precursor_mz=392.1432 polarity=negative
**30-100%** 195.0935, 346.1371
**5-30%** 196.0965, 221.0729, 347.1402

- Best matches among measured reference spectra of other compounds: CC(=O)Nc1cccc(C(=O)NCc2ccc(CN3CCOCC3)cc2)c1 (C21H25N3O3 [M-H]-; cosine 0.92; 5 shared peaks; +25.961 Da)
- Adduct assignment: [M+HCOO]-
- Neutral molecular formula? C18H19F2N3O2
- Which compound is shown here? N-[(4-fluoro-3-methylphenyl)methyl]-2-({[(4-fluorophenyl)methyl]carbamoyl}amino)acetamide
- Output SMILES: Cc1cc(CNC(=O)CNC(=O)NCc2ccc(F)cc2)ccc1F
- Which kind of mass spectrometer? Bruker timsTOF Pro 2
- Which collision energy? 20 eV
- Collision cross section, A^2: 189.7
